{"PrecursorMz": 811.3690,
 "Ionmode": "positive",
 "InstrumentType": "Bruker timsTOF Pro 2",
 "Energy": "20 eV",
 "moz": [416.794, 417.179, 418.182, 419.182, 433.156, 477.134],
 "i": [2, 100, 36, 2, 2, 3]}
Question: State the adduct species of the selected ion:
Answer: [2M+Na]+
Question: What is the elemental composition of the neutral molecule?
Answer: C23H26N2O4
Question: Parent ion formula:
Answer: C46H52N4NaO8+
Question: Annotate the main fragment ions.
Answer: 417.179 C23H26N2NaO4+
